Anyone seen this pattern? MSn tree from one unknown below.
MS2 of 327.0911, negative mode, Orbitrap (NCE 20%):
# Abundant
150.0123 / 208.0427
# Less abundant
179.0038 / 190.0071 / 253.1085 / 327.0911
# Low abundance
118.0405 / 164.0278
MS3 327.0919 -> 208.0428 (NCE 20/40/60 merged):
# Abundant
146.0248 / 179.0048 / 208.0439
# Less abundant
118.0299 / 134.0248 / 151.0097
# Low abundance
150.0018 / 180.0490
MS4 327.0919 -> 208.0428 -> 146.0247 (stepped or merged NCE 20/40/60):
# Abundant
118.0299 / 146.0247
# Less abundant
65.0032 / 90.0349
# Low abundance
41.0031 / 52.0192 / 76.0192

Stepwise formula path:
C16H15N4O2S- -(C6H5N3)-> C10H10NO2S- -(C2H6S)-> C8H4NO2-
Ionization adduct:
[M-H]-
Anyone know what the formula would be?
C16H16N4O2S
Canonical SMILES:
CCOc1ccc(NC(=O)CSc2nnc3ccccn23)cc1
